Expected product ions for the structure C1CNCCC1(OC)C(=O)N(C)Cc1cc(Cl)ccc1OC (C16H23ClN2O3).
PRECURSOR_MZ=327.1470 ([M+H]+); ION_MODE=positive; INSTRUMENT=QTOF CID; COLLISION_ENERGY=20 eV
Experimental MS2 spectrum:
85.066: 5;
114.092: 20;
155.027: 43;
186.069: 100;
198.069: 7;
327.148: 28
Collision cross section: 174.5
